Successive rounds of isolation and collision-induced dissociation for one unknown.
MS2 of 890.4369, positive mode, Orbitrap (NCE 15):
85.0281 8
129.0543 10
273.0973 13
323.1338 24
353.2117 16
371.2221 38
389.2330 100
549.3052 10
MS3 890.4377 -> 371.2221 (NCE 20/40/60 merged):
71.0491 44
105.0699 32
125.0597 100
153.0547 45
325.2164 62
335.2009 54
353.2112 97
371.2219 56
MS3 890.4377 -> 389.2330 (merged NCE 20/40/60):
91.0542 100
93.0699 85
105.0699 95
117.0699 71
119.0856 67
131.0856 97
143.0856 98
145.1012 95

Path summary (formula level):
C42H68NO19+ -(C19H37NO15)-> C23H31O4+
C42H68NO19+ -(C19H35NO14)-> C23H33O5+
Q: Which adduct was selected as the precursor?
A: [M+NH4]+
Q: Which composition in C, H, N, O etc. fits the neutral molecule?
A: C42H64O19
Q: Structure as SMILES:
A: COC1C(O)C(OC2CCC3(C=O)C(CCC4C3CCC3(C)C(C5=CC(=O)OC5)CCC43O)C2)OC(C)C1OC1OC(COC2OC(CO)C(O)C(O)C2O)C(O)C(O)C1O
Q: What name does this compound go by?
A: Thevetin A
Q: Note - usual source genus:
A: Thevetia
